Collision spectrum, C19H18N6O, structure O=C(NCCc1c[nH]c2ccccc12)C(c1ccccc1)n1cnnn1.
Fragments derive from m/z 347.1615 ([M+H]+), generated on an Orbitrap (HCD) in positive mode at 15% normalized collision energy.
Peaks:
# abundant [> 30 %]
220.1119	249.1381 [C17H17N2+]	277.1331 [C18H17N2O+]
# less abundant [5–30 %]
131.0602	144.0805 [C10H10N+]	232.1118	260.1064 [C18H14NO+]
# low abundance [≤ 5 %]
206.0963	234.0910
